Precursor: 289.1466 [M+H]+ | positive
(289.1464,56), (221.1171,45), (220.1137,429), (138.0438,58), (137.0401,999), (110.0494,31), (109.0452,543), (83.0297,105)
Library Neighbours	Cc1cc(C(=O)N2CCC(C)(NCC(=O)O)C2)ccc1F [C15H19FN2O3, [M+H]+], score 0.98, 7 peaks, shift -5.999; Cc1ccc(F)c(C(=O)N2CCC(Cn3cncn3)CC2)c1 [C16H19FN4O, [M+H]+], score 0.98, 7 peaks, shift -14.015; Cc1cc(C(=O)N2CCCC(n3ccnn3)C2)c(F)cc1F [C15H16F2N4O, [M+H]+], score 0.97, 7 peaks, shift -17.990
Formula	C15H17FN4O
Precursor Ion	C15H18FN4O+
Smiles	Cc1ccc(C(=O)N2CCC(n3cncn3)CC2)cc1F
Instrument	Bruker timsTOF Pro 2
Collision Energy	stepped 20/40/60 eV
Ccs	169.4
